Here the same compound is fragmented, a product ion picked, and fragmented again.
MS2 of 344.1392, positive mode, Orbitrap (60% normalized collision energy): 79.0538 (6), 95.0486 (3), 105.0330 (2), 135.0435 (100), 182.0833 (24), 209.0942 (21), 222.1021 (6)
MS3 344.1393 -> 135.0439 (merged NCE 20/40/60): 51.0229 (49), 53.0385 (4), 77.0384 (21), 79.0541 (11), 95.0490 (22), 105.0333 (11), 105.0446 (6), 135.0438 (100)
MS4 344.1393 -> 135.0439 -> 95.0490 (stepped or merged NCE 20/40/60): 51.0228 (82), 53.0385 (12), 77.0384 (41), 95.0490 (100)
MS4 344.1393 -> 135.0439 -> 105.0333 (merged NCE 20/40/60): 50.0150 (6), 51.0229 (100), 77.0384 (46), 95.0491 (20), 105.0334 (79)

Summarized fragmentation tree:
C21H18N3O2+ -(C13H11N3)-> C8H7O2+ -(C2O)-> C6H7O+
C21H18N3O2+ -(C13H11N3)-> C8H7O2+ -(CH2O)-> C7H5O+
Adduct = [M+H]+
Formula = C21H17N3O2
Smiles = c1cc(NCc2ccc3c(c2)OCO3)cc(-c2nc3ccccc3[nH]2)c1
